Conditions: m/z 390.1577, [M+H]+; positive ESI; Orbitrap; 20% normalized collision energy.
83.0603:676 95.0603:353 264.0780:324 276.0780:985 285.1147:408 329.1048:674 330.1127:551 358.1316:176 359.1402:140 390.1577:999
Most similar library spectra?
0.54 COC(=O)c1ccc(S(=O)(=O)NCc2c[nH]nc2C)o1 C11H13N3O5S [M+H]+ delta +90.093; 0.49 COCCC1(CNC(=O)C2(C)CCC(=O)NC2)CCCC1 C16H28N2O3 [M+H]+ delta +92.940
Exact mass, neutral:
389.1499
Predicted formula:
C18H20FN5O4
What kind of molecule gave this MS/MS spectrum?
Diazanaphthalenes / Naphthyridines
Assigned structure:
CON=C1CN(c2nc3c(cc2F)c(=O)c(C(=O)O)cn3C2CC2)CC1CN
Compound:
Gemifloxacin
